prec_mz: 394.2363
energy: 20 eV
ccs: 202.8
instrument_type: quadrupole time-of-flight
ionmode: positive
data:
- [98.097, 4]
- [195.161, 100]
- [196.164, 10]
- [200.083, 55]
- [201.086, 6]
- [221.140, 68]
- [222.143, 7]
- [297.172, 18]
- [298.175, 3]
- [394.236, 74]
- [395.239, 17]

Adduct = [M+H]+
Formula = C21H27N7O
Fragments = 297.172 C17H21N4O+, 221.140 C11H17N4O+, 200.083 C11H10N3O+, 195.161 C10H19N4+, 98.097 C6H12N+
Rdbe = 12
Smiles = Cc1nc(C)n(CC2CCCN(C(=O)Nc3cn(-c4ccccc4)nc3C)C2)n1
